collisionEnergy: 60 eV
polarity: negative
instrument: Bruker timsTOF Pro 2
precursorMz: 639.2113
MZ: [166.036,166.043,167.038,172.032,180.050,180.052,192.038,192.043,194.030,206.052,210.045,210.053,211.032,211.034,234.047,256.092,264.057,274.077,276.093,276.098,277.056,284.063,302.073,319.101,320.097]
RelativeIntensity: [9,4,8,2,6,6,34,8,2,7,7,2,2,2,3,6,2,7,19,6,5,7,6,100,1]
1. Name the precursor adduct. [2M-H]-
2. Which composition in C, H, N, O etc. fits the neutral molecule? C15H14F2N4O2
3. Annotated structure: NC(=O)C12CC(CN1C(=O)c1ccc3[nH]c(C(F)F)nc3c1)C2
4. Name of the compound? 2-[2-(difluoromethyl)-1H-1,3-benzodiazole-5-carbonyl]-2-azabicyclo[2.1.1]hexane-1-carboxamide
